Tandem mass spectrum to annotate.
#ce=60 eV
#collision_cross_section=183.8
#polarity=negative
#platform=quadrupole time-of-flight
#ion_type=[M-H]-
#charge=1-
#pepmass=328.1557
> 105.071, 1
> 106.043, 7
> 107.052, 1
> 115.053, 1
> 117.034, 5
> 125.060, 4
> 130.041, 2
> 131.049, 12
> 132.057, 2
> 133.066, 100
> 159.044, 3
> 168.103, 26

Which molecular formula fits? C19H23NO4
Resolved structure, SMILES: OC(=O)C12CCCCC1CN(C(=O)C1CCOc3ccccc31)C2
Putative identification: rac-(3aR,7aR)-2-(3,4-dihydro-2H-1-benzopyran-4-carbonyl)-octahydro-1H-isoindole-3a-carboxylic acid
